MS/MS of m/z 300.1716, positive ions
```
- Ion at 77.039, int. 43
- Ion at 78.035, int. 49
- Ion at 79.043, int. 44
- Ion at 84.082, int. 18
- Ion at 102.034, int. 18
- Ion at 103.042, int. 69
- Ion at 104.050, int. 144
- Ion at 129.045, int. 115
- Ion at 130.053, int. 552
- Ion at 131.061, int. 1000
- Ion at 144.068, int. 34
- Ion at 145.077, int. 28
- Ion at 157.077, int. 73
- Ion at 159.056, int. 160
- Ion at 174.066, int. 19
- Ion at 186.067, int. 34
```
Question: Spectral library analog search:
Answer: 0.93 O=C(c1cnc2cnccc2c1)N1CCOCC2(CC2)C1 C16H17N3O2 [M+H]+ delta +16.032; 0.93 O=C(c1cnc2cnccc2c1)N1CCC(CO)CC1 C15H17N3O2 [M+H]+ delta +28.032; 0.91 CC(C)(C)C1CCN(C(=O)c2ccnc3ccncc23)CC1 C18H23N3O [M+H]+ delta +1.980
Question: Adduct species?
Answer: [M+H]+
Question: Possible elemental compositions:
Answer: C11H27Cl2N5 (-0.1 ppm), C14H22FN3O3 (-0.7 ppm), C9H23ClFN7O (+2.2 ppm), C17H21N3O2 (+3.2 ppm), C9H25N5O4S (+5.3 ppm); 22 CHNOPSFCl formulas within 10 ppm
Question: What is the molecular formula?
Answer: C17H21N3O2
Question: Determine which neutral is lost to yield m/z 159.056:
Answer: C8H15NO
Question: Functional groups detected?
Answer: amide; methoxy; pyridine; piperidine
Question: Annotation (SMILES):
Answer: O=C(c1cnc2cnccc2c1)N1CCC(OC)C(C)(C)C1
Question: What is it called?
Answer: 3-(4-methoxy-3,3-dimethylpiperidine-1-carbonyl)-1,7-naphthyridine
Question: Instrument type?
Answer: Bruker timsTOF Pro 2
Question: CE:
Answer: 60 eV
Question: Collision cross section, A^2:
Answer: 179.2
